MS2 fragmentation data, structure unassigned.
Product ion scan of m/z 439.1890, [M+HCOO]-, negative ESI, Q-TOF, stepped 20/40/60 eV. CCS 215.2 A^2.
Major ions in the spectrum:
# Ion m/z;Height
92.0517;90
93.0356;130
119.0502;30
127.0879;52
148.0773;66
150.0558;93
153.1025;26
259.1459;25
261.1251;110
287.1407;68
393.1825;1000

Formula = C23H26N2O4
Smiles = c12ccccc1OCC(NC(=O)C1CCN(C(=O)COc3ccccc3)CC1)C2
